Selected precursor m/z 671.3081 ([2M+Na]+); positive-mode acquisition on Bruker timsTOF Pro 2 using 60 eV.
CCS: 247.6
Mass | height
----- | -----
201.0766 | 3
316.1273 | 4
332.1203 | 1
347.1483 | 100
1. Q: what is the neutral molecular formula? C18H20N4O2
2. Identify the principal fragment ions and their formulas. 347.1483 C18H20N4NaO2+, 201.0766 C10H9N4O+
3. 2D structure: c1(C(C)C)cc(-c2nc(C3(c4cccc(OC)c4)CC3)no2)n[nH]1
